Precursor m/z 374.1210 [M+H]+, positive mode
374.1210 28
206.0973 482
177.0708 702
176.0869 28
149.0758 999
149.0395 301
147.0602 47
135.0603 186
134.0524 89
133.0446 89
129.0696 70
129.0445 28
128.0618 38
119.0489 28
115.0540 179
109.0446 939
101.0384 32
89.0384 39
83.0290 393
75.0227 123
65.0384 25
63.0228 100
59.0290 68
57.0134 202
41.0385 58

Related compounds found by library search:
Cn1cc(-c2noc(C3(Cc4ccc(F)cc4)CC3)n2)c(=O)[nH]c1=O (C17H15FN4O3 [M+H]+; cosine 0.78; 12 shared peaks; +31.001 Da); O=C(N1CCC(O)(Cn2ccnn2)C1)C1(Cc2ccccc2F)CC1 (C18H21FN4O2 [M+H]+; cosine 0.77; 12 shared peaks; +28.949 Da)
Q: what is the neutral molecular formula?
C20H20FNO3S
Peak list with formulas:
206.0973 C12H13FNO+; 177.0708 C11H10FO+; 149.0758 C10H10F+; 149.0395 C9H6FO+; 135.0603 C9H8F+; 109.0446 C7H6F+; 75.0227 C6H3+; 63.0228 C5H3+
Class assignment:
Organoheterocyclic compounds / Thienopyridines
functional_groups:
ester, ketone, tertiary amine, benzene ring, thiophene, aryl fluoride
What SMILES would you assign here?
CC(=O)Oc1cc2c(s1)CCN(C(C(=O)C1CC1)c1ccccc1F)C2
Give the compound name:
Prasugrel
Instrument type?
Orbitrap ID-X, MSn scans merged into one pseudo-MS2
CE:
merged NCE 20/30/40/60
